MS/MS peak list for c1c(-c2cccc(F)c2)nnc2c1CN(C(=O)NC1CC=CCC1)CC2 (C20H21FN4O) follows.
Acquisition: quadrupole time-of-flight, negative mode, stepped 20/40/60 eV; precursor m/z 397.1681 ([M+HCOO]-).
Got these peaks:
WEAK (≤ 5 %) | 95.030
MEDIUM (5–30 %) | 173.079; 201.083
STRONG (> 30 %) | 228.094; 351.162
Ion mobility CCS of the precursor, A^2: 199.4
